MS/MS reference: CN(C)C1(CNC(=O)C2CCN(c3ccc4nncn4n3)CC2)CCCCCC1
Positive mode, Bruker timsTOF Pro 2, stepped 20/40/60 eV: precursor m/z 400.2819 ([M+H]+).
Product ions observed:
400.2828 (65, C21H34N7O+), 355.2238 (100, C19H27N6O+), 247.1304 (25, C11H15N6O+), 230.1039 (34, C11H12N5O+), 202.1095 (37, C10H12N5+), 174.0781 (8, C8H8N5+), 148.0623 (39, C6H6N5+), 121.0516 (5, C5H5N4+), 109.1016 (11, C8H13+), 82.0652 (6, C5H8N+), 81.0700 (3, C6H9+), 67.0544 (8, C5H7+)
